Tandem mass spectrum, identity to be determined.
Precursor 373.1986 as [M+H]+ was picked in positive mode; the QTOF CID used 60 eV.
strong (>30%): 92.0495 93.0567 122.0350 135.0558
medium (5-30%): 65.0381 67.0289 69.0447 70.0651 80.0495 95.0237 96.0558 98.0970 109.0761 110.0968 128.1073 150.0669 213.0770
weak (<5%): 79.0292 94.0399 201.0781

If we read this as [M+H]+, the neutral should be 373.1986 - 1.0073 = 372.1913 Da.
My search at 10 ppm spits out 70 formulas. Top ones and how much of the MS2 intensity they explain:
C18H24N6O3 +0.9 ppm, 100%
C18H32N2O2S2 +2.2 ppm, 100%
C17H28N2O7 +4.5 ppm, 100%
C16H21FN10 -5.8 ppm, 100%
The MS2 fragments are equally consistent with C18H24N6O3 and with C17H28N2O7; C18H24N6O3 is the formula (+0.9 ppm, RDBE 10).
Assigned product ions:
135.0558 C7H7N2O+, loss of C11H18N4O2
122.0350 C5H4N3O+, loss of C13H21N3O2
98.0970 C6H12N+, loss of C12H13N5O3
96.0558 C4H6N3+, loss of C14H19N3O3
92.0495 C6H6N+, loss of C12H19N5O3
The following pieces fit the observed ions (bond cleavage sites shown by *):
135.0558 *C(=O)NCc1cccnc1
96.0558 *Cn1cc(N*)cn1
92.0495 *Cc1cccnc1
These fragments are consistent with 3-{1-[2-(2,6-dimethylmorpholin-4-yl)-2-oxoethyl]-1H-pyrazol-4-yl}-1-[(pyridin-3-yl)methyl]urea, C18H24N6O3 (C1(C)CN(C(=O)Cn2cc(NC(=O)NCc3cccnc3)cn2)CC(C)O1).
